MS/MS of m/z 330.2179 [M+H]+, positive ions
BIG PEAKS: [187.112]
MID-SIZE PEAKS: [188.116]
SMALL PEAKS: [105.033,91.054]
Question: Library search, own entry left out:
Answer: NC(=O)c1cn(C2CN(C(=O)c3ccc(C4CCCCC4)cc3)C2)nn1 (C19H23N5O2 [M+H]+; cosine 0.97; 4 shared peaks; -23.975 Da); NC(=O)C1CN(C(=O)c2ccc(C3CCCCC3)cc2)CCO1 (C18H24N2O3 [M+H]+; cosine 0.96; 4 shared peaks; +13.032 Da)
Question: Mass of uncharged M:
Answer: 329.2103
Question: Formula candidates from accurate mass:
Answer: C19H27N3O2 (+0.9 ppm), C18H32ClNO2 (-4.7 ppm), C12H24FN9O (+5.6 ppm), C17H26F3N3 (+8.3 ppm); 19 CHNOPSFCl formulas within 10 ppm
Question: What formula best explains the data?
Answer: C19H27N3O2
Question: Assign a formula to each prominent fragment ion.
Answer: 187.112 C13H15O+; 91.054 C7H7+
Question: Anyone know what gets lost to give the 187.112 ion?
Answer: C6H13N3O
Question: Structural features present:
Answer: amide, urea, benzene ring, piperidine
Question: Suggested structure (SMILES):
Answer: NC(=O)N1CCC(NC(=O)c2ccc(C3CCCCC3)cc2)CC1
Question: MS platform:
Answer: Bruker timsTOF Pro 2
Question: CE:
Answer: 40 eV
Question: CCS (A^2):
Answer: 189.3
